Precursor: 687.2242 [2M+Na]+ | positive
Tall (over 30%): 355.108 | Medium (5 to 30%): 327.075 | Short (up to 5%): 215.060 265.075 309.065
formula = C17H17FN2O4
precursor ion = C34H34F2N4NaO8+
smiles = CCOC(=O)C1(C(=O)Nc2noc(-c3ccccc3F)c2C)CC1
name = ethyl 1-{[5-(2-fluorophenyl)-4-methyl-1,2-oxazol-3-yl]carbamoyl}cyclopropane-1-carboxylate
instrument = Bruker timsTOF Pro 2
collision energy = 60 eV
ccs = 270.2
